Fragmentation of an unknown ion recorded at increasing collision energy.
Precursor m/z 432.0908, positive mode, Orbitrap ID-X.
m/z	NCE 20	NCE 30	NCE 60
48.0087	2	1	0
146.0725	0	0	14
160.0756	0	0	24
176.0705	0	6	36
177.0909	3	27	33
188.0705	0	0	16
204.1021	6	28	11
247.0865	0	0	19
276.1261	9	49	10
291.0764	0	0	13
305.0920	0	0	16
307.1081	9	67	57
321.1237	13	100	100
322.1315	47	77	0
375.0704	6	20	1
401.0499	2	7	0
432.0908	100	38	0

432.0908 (C20H23BrN3O3+) dominates at low energy and 321.1237 (C19H17N2O3+) at high energy.
What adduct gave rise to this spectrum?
[M+H]+
What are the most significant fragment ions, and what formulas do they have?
375.0704 C18H20BrN2O2+; 322.1315 C19H18N2O3+; 321.1237 C19H17N2O3+; 307.1081 C18H15N2O3+; 305.0920 C18H13N2O3+; 291.0764 C17H11N2O3+; 276.1261 C18H16N2O+; 204.1021 C12H14NO2+
Formula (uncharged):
C20H22BrN3O3
Please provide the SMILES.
CNC(=O)N1N=C(c2ccc(Br)cc2)c2cc(OC)c(OC)cc2CC1C
Which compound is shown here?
(R)-1-(4-Bromophenyl)-7,8-dimethoxy-N,4-dimethyl-4,5-dihydro-3H-benzo[d][1,2]diazepine-3-carboxamide
